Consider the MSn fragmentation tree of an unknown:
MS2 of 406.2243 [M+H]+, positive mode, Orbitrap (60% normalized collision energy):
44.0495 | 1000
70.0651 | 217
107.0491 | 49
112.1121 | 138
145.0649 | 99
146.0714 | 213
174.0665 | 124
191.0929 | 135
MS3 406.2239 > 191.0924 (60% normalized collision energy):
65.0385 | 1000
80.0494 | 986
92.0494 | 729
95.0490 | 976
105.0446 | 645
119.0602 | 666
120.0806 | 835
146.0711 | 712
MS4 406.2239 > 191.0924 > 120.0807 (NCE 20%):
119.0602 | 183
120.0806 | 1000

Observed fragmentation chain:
C23H28N5O2+ -(C14H17NO)-> C9H11N4O+ -(CHN3O)-> C8H10N+
formula: C23H27N5O2
smiles: Cc1cc(C(=O)NC2CC3(CCN(C)CC3)Oc3ccccc32)c2c(C)[nH]nc2n1
